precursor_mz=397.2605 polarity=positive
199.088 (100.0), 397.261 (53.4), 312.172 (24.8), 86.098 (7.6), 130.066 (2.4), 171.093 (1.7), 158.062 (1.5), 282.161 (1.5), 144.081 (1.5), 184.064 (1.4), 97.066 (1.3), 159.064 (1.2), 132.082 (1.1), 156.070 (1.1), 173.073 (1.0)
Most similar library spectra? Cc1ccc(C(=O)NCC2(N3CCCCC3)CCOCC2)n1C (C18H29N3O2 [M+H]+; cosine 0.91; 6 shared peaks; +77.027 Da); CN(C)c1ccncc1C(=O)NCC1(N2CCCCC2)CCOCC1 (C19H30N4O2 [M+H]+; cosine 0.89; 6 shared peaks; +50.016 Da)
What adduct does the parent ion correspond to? [M+H]+
Candidate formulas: C23H32N4O2 (+1.8 ppm), C19H37FO7 (+2.3 ppm), C19H38ClFN2O3 (-5.7 ppm), C17H37FN4O3S (-9.6 ppm); 43 CHNOPSFCl formulas within 10 ppm
Formula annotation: C23H32N4O2
What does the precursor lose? C5H11N (piperidine) to 312.172
What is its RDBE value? 10
Give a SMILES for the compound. Cc1ccccc1-n1ncc(C(=O)NCC2(N3CCCCC3)CCOCC2)c1C
Known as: 5-methyl-1-(2-methylphenyl)-N-{[4-(piperidin-1-yl)oxan-4-yl]methyl}-1H-pyrazole-4-carboxamide
Which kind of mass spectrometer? Bruker timsTOF Pro 2
Collision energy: 20/40/60 eV combined
Collision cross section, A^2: 203.1
